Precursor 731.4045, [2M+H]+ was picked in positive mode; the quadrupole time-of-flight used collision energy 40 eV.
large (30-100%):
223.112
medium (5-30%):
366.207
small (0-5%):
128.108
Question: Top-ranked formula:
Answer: C23H27NO3
Question: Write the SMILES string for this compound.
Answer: O=C(NCc1ccc(-c2ccc3c(c2)CCCO3)cc1)C1CCC(O)CC1
